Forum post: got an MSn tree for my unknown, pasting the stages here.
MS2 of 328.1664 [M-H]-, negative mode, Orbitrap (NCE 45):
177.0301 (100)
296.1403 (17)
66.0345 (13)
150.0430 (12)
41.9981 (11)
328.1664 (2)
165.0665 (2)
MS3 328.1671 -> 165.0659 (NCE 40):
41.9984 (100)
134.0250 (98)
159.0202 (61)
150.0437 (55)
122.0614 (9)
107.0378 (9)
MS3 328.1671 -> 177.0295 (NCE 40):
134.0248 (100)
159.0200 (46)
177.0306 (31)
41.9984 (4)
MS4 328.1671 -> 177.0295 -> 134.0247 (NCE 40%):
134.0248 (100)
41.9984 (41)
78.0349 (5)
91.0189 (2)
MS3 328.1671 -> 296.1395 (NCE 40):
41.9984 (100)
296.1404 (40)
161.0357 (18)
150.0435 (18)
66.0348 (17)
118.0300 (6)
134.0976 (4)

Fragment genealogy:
C18H22N3O3- -(C10H13NO)-> C8H9N2O2-
C18H22N3O3- -(C10H17N)-> C8H5N2O3- -(CHNO)-> C7H4NO2-
C18H22N3O3- -(CH4O)-> C17H18N3O2-
Q: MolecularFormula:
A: C18H23N3O3
Q: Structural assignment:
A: COc1ccc(C(N)=O)cc1NC(=O)C(CC(C)C)n1cccc1
